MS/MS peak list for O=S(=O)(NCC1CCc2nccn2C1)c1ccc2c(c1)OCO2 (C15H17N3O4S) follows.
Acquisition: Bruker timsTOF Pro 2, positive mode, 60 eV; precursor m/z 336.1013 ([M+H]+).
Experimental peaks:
137.024 (43), 135.092 (36, C8H11N2+), 133.077 (33, C8H9N2+), 121.077 (999, C7H9N2+), 121.029 (137, C7H5O2+), 119.061 (53, C7H7N2+), 107.061 (111, C6H7N2+), 106.053 (40, C6H6N2+), 96.069 (135, C5H8N2+), 95.061 (280, C5H7N2+), 82.053 (113, C4H6N2+), 81.046 (115, C4H5N2+)
Ion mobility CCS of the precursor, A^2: 253.4
